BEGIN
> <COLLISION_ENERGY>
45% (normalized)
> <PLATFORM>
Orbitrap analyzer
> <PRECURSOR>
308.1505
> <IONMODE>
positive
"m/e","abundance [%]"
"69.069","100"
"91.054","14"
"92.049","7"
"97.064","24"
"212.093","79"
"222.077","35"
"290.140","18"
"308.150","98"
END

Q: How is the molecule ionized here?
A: [M+H]+
Q: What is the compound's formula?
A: C17H17N5O
Q: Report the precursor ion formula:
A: C17H18N5O+
Q: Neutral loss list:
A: H2O (water) to 290.140
Q: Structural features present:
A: amide; benzene ring
Q: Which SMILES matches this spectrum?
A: O=C(Nc1cccc(-c2ccc3nncn3n2)c1)C1CCCC1
